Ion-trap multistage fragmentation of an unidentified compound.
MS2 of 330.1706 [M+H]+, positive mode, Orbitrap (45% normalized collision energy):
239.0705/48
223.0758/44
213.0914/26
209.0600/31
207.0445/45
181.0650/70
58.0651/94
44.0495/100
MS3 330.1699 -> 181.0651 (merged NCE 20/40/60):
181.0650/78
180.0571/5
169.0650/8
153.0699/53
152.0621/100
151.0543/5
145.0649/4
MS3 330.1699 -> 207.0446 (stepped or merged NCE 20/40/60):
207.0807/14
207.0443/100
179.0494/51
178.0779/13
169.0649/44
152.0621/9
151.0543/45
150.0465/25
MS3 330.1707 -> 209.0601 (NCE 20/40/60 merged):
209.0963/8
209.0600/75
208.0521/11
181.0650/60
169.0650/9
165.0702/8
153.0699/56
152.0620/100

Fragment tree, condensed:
C19H24NO4+ -(C6H15NO3)-> C13H9O+
C19H24NO4+ -(C5H17NO2)-> C14H7O2+
C19H24NO4+ -(C5H15NO2)-> C14H9O2+
Question: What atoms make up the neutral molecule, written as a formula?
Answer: C19H23NO4
Question: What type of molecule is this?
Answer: Alkaloids and derivatives > Morphinans
Question: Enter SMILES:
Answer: COC1=CC2C3Cc4ccc(OC)c(O)c4C2(CCN3C)CC1=O
Question: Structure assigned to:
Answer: Sinomenine
